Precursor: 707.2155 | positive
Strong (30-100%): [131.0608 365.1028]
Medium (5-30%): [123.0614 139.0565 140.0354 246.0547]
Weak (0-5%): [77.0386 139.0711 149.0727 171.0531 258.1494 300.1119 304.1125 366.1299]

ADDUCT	[2M+Na]+
FORMULA	C17H15FN4O3
FRAGMENTS	77.0386 C6H5+
SMILES	COc1ccc(CC(=O)OCc2nnnn2-c2ccccc2)cc1F
INSTRUMENT	Bruker timsTOF Pro 2
COLLISION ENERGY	60 eV
CCS	249.9
